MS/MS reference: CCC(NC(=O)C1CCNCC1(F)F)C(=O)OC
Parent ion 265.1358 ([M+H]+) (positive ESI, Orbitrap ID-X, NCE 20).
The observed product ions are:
dominant, over 30%: 265.136 [C11H19F2N2O3+] 118.086 [C5H12NO2+] 58.065 [C3H8N+]. intermediate, 5 to 30%: 213.104 [C10H14FN2O2+] 128.051 [C6H7FNO+] 205.115 [C9H15F2N2O+] 185.109 [C9H14FN2O+] 148.057 [C6H8F2NO+] 245.130 [C11H18FN2O3+] 165.102 [C9H13N2O+] 233.110 [C10H15F2N2O2+]. minor, up to 5%: 225.124 [C11H17N2O3+].
